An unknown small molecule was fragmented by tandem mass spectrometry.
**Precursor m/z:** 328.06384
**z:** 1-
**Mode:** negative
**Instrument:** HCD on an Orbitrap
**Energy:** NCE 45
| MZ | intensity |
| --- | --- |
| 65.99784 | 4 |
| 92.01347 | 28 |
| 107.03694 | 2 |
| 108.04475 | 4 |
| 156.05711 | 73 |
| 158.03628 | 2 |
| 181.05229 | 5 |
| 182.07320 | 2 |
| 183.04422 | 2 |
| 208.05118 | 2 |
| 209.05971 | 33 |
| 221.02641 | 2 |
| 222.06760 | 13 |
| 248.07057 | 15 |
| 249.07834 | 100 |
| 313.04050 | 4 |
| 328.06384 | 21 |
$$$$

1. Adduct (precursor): [M-H]-
2. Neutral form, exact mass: 329.0722
3. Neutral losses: CH3 (a methyl radical) to 313.04050
4. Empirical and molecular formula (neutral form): C17H15NO4S
5. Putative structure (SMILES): COc1ccc2cc(S(=O)(=O)Nc3cccc(O)c3)ccc2c1
